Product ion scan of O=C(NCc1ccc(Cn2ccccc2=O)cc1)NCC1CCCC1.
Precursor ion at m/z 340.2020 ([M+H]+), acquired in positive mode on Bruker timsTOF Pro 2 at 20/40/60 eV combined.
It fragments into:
strong (>30%): 245.1657 120.0815 93.0703
medium (5-30%): 198.0919 100.1125 91.0545 83.0858 77.0387
weak (<5%): 340.2021 215.1183 146.0607 103.0547
